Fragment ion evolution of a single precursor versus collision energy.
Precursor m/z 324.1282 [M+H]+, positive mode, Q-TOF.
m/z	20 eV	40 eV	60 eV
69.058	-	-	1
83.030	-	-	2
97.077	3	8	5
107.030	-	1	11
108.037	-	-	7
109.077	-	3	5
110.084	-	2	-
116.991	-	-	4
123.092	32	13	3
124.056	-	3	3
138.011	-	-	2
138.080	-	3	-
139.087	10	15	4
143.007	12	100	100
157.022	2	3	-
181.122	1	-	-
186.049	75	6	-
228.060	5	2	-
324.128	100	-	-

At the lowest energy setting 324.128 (C16H20ClFN3O+) is the base peak; at the highest, 143.007 (C7H5ClF+) is.
Determine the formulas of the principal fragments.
186.049 C9H10ClFN+, 143.007 C7H5ClF+, 139.087 C7H11N2O+, 107.030 C7H4F+
Chemical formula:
C16H19ClFN3O
Putative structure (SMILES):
Cc1n[nH]c(C)c1C1COCCN1Cc1cc(F)ccc1Cl
